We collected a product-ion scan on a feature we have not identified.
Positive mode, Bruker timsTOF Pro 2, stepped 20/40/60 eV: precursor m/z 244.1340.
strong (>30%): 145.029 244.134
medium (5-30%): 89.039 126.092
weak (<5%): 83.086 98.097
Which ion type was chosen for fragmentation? [M+H]+. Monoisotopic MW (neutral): 243.1259. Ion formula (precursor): C15H18NO2+. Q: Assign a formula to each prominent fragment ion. 145.029 C9H5O2+, 126.092 C7H12NO+, 89.039 C7H5+. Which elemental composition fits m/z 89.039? C7H5+. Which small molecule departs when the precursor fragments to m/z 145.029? C6H13N. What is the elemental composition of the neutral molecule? C15H17NO2. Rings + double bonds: 8. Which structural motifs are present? amide, benzene ring, piperidine, furan. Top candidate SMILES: CC1CCN(C(=O)c2cc3ccccc3o2)CC1.
